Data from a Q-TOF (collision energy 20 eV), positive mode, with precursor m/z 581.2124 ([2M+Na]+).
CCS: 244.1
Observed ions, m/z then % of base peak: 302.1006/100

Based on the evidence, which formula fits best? C14H17NO5.
